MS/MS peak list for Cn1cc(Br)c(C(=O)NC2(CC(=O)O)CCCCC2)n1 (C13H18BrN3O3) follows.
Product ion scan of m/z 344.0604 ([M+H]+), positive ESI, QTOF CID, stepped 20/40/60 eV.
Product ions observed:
344.061 4 C13H19BrN3O3+
326.050 6 C13H17BrN3O2+
284.040 3 C11H15BrN3O+
203.977 45 C5H7BrN3O+
186.951 100 C5H4BrN2O+
123.081 6 C8H11O+
95.086 2 C7H11+
81.071 3 C6H9+
80.038 2 C4H4N2+
